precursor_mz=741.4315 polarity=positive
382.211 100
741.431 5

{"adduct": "[2M+Na]+", "formula": "C20H29N3O3", "precursor_ion": "C40H58N6NaO6+", "rdbe": "8", "instrument": "Bruker timsTOF Pro 2", "collision_energy": "20 eV", "ccs": "270.2"}
